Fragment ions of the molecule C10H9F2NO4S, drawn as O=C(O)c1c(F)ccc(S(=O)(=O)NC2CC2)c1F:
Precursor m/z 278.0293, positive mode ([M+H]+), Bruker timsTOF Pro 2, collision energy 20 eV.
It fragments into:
large (above 30% of base peak) at m/z 220.973.
medium (5-30%) at m/z 220.967, 219.984.
small (below 5%) at m/z 204.973, 185.019, 175.009, 173.001, 101.022, 101.020.
Collision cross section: 154.0
